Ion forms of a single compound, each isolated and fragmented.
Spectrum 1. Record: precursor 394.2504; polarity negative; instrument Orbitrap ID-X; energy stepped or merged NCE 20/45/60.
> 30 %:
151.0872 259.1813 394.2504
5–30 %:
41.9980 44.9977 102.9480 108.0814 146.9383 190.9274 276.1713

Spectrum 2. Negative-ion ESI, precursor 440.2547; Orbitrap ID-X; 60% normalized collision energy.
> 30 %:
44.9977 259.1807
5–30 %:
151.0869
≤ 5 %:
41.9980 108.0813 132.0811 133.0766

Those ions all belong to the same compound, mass 395.2577 from 394.2504 as [M-H]-; 395.2565 from 440.2547 as [M+HCOO]-.
- Assigned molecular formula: C24H33N3O2
- Label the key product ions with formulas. from the [M+HCOO]- precursor, 259.1807 C16H23N2O-, 108.0813 C7H10N-
- Enter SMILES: CCc1ccc(CNC(=O)CC2CCN(C(=O)c3[nH]c(C)c(C)c3C)CC2)cc1
